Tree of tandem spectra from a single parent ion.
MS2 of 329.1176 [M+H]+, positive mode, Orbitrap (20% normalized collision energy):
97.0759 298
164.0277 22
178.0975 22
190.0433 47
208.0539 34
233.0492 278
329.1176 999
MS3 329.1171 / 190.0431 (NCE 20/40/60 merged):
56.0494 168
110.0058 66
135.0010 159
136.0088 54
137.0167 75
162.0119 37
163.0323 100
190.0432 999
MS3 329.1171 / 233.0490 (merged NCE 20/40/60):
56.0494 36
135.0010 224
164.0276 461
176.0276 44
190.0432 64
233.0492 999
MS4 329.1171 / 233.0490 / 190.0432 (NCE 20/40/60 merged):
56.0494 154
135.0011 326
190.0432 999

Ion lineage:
C15H17N6OS+, minus C6H9N3O gives C9H8N3S+
C15H17N6OS+, minus C5H8N2 gives C10H9N4OS+, minus CHNO gives C9H8N3S+
Elemental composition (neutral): C15H16N6OS. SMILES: n1cnc(N2CC(NC(=O)c3cc(C)nn3C)C2)c2sccc12.
